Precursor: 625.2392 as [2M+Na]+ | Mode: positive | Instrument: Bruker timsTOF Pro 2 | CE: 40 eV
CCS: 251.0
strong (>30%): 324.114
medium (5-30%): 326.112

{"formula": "C16H19N3OS", "fragments": "324.114 C16H19N3NaOS+", "rdbe": "9"}
